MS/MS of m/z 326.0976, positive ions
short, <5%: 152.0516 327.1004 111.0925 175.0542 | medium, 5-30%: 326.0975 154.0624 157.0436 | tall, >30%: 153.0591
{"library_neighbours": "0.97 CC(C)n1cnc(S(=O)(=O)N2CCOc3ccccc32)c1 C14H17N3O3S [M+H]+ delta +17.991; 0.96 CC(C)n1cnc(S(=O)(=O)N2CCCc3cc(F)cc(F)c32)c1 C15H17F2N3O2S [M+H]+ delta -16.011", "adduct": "[M+H]+", "candidate_formulas": "C14H16FN3O3S (+2.1 ppm), C12H21FNO4PS (-3.0 ppm), C9H16F5N3O2S (+6.1 ppm); 66 CHNOPSFCl formulas within 10 ppm", "formula": "C14H16FN3O3S", "fragments": "157.0436 C6H9N2OS+; 152.0516 C8H7FNO+; 111.0925 C6H11N2+", "smiles": "CC(C)n1cnc(S(=O)(=O)N2CCOc3cc(F)ccc32)c1", "instrument": "Bruker timsTOF Pro 2", "collision_energy": "20 eV", "ccs": "168.8"}
